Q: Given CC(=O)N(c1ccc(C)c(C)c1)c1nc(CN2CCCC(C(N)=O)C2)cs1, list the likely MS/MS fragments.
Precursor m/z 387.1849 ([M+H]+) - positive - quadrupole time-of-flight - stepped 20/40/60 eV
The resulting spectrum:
217.0797 100 C12H13N2S+
387.1858 73 C20H27N4O2S+
259.0902 19 C14H15N2OS+
202.0564 18 C11H10N2S+
128.0170 9
219.0791 7
184.0998 4
132.0814 4 C9H10N+
201.0484 4 C11H9N2S+
173.1078 3
190.0689 3
370.1583 3 C20H24N3O2S+
177.0508 3
146.0950 3 C10H12N+
183.0917 2
100.0221 2 C4H6NS+
CCS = 191.2
